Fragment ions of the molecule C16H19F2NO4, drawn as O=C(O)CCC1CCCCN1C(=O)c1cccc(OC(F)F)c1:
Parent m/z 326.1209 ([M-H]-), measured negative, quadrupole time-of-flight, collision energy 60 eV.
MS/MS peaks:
<pre>
75.024 | 766 (C6H3-)
92.026 | 721 (C6H4O-)
93.033 | 567 (C6H5O-)
95.029 | 186 (C6H4F-)
121.028 | 124 (C7H5O2-)
136.041 | 81 (C7H6NO2-)
143.029 | 95
144.044 | 157 (C9H6NO-)
146.024 | 98 (C8H4NO2-)
148.041 | 724 (C8H6NO2-)
149.060 | 83 (C9H9O2-)
162.055 | 164 (C9H8NO2-)
170.061 | 91 (C11H8NO-)
171.047 | 83
202.087 | 999 (C12H12NO2-)
204.103 | 263 (C12H14NO2-)
204.139 | 165 (C13H18NO-)
214.125 | 85
216.102 | 216 (C13H14NO2-)
232.134 | 294 (C14H18NO2-)
</pre>
Ion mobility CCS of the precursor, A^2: 170.2
